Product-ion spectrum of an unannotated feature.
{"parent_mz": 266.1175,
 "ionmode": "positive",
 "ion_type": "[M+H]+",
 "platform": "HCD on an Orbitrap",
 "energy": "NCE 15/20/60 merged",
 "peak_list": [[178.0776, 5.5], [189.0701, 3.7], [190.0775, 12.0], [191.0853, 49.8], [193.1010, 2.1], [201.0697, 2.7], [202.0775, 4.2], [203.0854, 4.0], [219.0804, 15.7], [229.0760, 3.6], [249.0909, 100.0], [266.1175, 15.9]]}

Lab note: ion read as [M+H]+, so M = 266.1175 - 1.0073 = 265.1102 Da.
Against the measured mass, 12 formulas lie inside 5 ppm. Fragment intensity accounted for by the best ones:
C17H15NO2 -0.2 ppm, 97%
C9H16F5NO2 +0.4 ppm, 93%
C8H17FN5O2P -0.6 ppm, 98%
C9H17ClFN5O -1.3 ppm, 57%
C7H13F2N7O2 +1.3 ppm, 95%
Tie-break: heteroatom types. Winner C17H15NO2 (-0.2 ppm, RDBE 11); runner-up C8H17FN5O2P needs more element kinds.
Top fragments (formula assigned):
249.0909 C17H13O2+, loss of ammonia (H3N)
219.0804 C16H11O+, loss of CH5NO
203.0854 C16H11+, loss of CH5NO2
202.0775 C16H10+, loss of CH6NO2
191.0853 C15H11+, loss of C2H5NO2
190.0775 C15H10+, loss of C2H6NO2
178.0776 C14H10+, loss of C3H6NO2
These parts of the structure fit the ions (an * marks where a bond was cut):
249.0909 *CCc1cc2c(c3c1C(*)Cc1ccccc1-3)OCO2
Which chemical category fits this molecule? Alkaloids and derivatives > Aporphines
Family-level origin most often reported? Annonaceae
The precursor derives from Anonaine (C17H15NO2), SMILES c1ccc2c(c1)CC1NCCc3cc4c(c-2c31)OCO4.
